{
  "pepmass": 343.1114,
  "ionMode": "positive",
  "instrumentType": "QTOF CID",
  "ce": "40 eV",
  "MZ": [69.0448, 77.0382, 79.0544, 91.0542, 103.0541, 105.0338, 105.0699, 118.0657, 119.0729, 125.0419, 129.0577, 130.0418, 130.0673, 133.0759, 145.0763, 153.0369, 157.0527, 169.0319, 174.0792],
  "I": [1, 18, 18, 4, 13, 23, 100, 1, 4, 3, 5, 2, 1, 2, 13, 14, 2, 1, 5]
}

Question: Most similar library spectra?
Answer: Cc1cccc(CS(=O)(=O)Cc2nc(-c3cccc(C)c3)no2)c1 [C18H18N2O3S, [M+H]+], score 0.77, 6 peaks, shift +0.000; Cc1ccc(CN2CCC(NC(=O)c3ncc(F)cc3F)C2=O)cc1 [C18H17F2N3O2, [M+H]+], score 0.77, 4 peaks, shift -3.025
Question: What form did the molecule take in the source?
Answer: [M+H]+
Question: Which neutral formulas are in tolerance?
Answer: C18H18N2O3S (+0.9 ppm), C13H21F3N2OS2 (-1.8 ppm), C16H15FN6S (-6.3 ppm), C13H24FO5PS (-7.3 ppm); 87 CHNOPSFCl formulas within 10 ppm
Question: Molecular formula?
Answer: C18H18N2O3S
Question: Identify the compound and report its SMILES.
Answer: Cc1ccc(S(=O)(=O)Nc2c(C)noc2-c2ccccc2)cc1C
Question: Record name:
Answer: 3,4-dimethyl-N-(3-methyl-5-phenyl-1,2-oxazol-4-yl)benzene-1-sulfonamide
